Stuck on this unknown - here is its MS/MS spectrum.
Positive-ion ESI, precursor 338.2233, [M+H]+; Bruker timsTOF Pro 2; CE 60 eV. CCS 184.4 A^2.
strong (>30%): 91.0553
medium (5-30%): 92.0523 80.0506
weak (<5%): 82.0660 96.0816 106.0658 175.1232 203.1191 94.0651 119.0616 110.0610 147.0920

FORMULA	C21H27N3O
SMILES	CCC(NC(=O)C1CCN(Cc2ccncc2)CC1)c1ccccc1
